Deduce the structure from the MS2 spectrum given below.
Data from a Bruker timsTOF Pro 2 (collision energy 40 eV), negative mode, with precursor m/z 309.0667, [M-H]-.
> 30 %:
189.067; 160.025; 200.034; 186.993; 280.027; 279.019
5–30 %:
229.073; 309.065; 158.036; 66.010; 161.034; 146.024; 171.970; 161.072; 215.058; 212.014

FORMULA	C12H14N4O4S
SMILES	CCOc1cccc(C(=O)Nc2nnc(S(C)(=O)=O)[nH]2)c1
